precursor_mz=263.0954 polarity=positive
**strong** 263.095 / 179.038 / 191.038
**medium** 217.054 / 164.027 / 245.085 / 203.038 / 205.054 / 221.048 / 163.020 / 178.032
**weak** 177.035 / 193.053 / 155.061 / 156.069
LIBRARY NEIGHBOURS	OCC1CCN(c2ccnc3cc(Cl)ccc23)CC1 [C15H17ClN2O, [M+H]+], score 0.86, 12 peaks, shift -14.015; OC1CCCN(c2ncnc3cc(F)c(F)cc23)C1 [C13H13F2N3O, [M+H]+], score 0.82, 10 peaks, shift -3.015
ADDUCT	[M+H]+
CANDIDATE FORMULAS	C12H14N4OS (-2.7 ppm), C14H15ClN2O (+3.2 ppm), C8H17ClF2N2O3 (-5.5 ppm), C9H12F6N2 (-8.9 ppm), C11H19ClN2OS (-9.7 ppm); 25 CHNOPSFCl formulas within 10 ppm
FORMULA	C14H15ClN2O
NEUTRAL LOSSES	H2O (water) to 245.085
SMILES	OC1CCCN(c2ccnc3c(Cl)cccc23)C1
NAME	(3S)-1-(8-chloroquinolin-4-yl)piperidin-3-ol
INSTRUMENT	Bruker timsTOF Pro 2
COLLISION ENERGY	40 eV
CCS	154.8
